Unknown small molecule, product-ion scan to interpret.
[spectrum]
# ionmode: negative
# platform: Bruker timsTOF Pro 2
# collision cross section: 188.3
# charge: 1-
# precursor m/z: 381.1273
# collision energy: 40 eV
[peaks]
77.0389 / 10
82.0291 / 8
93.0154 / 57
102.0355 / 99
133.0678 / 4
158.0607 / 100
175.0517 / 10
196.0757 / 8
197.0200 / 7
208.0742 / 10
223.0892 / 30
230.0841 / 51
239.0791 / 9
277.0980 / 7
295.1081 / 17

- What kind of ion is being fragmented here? [M+HCOO]-
- So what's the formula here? C17H18F2N2O3
- Elucidated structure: c1(-c2ccccc2)oc(CCC(=O)N2CC(O)(C(F)F)C2)nc1C
